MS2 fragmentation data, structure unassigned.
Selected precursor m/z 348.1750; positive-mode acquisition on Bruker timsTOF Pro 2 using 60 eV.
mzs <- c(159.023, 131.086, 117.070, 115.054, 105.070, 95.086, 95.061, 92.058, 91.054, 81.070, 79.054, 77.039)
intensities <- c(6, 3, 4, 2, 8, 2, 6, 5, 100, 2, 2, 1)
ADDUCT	[M+H]+
FORMULA	C18H25N3O2S
SMILES	Cc1nc(S(=O)(=O)NCC2(c3ccccc3)CCCCC2)cn1C
